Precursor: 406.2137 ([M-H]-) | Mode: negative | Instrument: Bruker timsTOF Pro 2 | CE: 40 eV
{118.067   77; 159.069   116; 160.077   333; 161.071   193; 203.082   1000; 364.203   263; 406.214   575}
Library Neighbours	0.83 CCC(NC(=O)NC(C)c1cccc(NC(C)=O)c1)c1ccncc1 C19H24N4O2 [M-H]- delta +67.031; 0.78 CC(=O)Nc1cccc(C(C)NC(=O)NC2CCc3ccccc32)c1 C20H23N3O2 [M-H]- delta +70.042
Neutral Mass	407.2209
Candidate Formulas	C24H29N3O3 (+0.2 ppm), C17H34FN5OS2 (+5.1 ppm), C16H34ClN7OS (-6.0 ppm), C19H35FNO5P (-6.7 ppm); 65 CHNOPSFCl formulas within 10 ppm
Formula	C24H29N3O3
Fragments	364.203 C22H26N3O2-; 203.082 C11H11N2O2-; 160.077 C10H10NO-
Smiles	O=C1CCCc2cc(C(=O)NCc3ccccc3CN3CCC(O)CC3)ccc2N1
Name	N-({2-[(4-hydroxypiperidin-1-yl)methyl]phenyl}methyl)-2-oxo-2,3,4,5-tetrahydro-1H-1-benzazepine-7-carboxamide
